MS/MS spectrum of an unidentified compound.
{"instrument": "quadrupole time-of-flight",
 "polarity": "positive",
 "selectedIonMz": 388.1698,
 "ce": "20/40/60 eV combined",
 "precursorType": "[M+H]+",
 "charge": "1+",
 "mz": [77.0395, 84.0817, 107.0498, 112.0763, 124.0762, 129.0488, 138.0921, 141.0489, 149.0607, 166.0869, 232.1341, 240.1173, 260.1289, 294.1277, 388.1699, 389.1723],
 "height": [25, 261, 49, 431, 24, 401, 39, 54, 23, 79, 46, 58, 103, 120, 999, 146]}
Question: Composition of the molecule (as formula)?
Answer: C20H25N3O3S
Question: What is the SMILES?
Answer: CCc1cnc(NC(=O)C2CCCN(C(=O)CCOc3ccccc3)C2)s1
